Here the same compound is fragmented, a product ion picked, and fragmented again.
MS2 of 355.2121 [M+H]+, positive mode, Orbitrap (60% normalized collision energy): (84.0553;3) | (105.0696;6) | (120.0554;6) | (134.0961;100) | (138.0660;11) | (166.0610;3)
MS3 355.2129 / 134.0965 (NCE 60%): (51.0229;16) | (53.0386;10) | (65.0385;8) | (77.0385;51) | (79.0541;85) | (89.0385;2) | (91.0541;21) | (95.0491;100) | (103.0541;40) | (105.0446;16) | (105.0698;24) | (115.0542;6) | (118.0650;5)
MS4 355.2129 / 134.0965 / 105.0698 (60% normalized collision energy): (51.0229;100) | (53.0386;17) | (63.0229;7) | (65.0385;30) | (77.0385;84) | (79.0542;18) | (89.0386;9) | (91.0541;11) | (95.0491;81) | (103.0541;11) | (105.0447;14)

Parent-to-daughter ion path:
C20H27N4O2+, minus C11H15N3O2 gives C9H12N+, minus CH3N gives C8H9+
FORMULA	C20H26N4O2
SMILES	Cc1cccc(N2CC(C(=O)Nc3ccnn3C(C)(C)C)CC2=O)c1C
